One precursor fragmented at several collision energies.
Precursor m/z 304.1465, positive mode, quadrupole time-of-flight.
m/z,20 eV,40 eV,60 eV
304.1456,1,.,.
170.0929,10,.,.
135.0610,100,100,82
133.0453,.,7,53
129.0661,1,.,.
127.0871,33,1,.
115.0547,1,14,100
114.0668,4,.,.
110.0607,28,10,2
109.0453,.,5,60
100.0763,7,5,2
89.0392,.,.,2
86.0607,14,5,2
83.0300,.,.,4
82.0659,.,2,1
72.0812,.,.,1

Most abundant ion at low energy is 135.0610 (C9H8F+); at high energy it is 115.0547 (C9H7+).
Question: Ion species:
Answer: [M+H]+
Question: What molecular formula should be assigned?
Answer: C16H18FN3O2
Question: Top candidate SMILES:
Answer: CCc1onc(C)c1NC(=O)NC1CCc2cc(F)ccc21
Question: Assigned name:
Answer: 3-(5-ethyl-3-methyl-1,2-oxazol-4-yl)-1-(5-fluoro-2,3-dihydro-1H-inden-1-yl)urea
